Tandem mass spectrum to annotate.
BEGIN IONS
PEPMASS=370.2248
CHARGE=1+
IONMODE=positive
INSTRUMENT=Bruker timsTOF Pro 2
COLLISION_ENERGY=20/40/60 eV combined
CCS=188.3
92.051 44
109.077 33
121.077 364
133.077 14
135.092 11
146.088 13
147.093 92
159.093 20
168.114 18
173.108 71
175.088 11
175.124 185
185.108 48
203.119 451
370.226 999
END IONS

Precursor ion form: [M+H]+. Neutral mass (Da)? 369.2165. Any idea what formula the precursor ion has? C20H28N5O2+. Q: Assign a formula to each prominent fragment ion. 203.119 C12H15N2O+; 175.124 C11H15N2+; 173.108 C11H13N2+; 147.093 C9H11N2+; 121.077 C7H9N2+. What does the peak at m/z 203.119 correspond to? C12H15N2O+. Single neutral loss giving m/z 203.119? C8H13N3O. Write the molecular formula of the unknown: C20H27N5O2. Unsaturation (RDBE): 10. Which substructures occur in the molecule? amide; aniline nitrogen; pyridine; piperidine. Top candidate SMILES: Cc1ccc(N2CCC(C(=O)N3CCC(c4nc(C)no4)CC3)CC2)nc1. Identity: 5-methyl-2-{4-[4-(3-methyl-1,2,4-oxadiazol-5-yl)piperidine-1-carbonyl]piperidin-1-yl}pyridine.
